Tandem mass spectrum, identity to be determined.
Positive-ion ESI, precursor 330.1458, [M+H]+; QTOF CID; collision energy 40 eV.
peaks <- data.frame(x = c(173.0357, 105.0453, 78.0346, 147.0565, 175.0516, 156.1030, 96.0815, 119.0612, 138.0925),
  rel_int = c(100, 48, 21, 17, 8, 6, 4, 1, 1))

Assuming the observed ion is [M+H]+, M is 330.1458 - 1.0073 = 329.1385 Da.
Got 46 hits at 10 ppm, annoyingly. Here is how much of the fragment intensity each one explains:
C15H24NO5P -2.1 ppm, 100%
C16H24ClNO4 -2.6 ppm, 100%
C17H19N3O4 +2.9 ppm, 100%
C15H16FN7O -4.6 ppm, 100%
C13H23F3NO3P +5.3 ppm, 90%
Coverage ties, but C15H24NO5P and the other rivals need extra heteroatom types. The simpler C17H19N3O4 is right (+2.9 ppm; RDBE 10).
Interpreting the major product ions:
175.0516 C9H7N2O2+, loss of C8H13NO2
173.0357 C9H5N2O2+, loss of C8H15NO2
156.1030 C8H14NO2+, loss of C9H6N2O2
147.0565 C8H7N2O+, loss of C9H13NO3
96.0815 C6H10N+, loss of C11H10N2O4
78.0346 C5H4N+, loss of C12H16N2O4
Structural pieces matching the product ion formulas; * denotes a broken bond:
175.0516 *C(=O)c1cnc2ccccn2c1=O
173.0357 *C(=O)c1cnc2ccccn2c1=O
156.1030 *N1CCCC(CCC(=O)O)C1
147.0565 *c1cnc2ccccn2c1=O
Everything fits 3-(1-{4-oxo-4H-pyrido[1,2-a]pyrimidine-3-carbonyl}piperidin-3-yl)propanoic acid, C17H19N3O4, SMILES O=C(O)CCC1CCCN(C(=O)c2cnc3ccccn3c2=O)C1.
